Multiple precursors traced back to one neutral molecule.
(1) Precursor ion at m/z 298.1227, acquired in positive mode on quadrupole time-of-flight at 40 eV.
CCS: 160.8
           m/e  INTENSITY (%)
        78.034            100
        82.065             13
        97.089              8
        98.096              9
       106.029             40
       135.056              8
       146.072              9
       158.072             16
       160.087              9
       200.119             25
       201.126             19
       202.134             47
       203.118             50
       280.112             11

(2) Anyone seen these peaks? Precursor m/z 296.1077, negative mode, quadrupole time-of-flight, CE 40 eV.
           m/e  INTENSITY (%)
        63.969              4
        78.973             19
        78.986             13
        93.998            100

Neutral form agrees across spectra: 297.1154 from 298.1227 as [M+H]+, 297.1150 from 296.1077 as [M-H]-.
- Formula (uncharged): C13H19N3O3S
- Assign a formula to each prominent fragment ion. from the [M-H]- precursor, 93.998 CH4NO2S-, 78.986 CH3O2S-, 78.973 HNO2S-
- SMILES: CS(=O)(=O)NCC1CCCCN1C(=O)c1ccccn1
